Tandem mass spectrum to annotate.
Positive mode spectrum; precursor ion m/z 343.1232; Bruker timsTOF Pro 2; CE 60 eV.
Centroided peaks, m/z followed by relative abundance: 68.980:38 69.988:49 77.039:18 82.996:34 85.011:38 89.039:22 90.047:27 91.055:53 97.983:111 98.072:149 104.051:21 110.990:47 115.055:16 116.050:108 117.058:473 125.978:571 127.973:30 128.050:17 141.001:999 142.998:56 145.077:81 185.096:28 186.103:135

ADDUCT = [M+H]+
FORMULA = C17H18N4O2S
SMILES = COc1ccsc1C(=O)NC(c1ccccc1)c1nnc(C)n1C
